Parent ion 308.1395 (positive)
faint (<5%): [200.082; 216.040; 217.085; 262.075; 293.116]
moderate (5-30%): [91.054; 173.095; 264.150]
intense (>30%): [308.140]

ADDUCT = [M+H]+
FORMULA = C18H17N3O2
FRAGMENTS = 264.150 C17H18N3+, 200.082 C11H10N3O+, 91.054 C7H7+
SMILES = c1cccc2nc(C)cc(NNC(=O)OCc3ccccc3)c12
INSTRUMENT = Orbitrap ID-X
COLLISION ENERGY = NCE 20
